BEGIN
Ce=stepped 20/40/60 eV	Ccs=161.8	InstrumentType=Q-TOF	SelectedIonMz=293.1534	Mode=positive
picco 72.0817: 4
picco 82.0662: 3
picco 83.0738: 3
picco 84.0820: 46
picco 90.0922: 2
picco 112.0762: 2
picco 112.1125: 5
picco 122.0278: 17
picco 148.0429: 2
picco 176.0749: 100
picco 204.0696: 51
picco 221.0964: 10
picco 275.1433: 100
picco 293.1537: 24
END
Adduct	[M+H]+
Formula	C12H24N2O4S
Smiles	CCC(O)CNC(=O)C1CCCN(S(=O)(=O)CC)C1
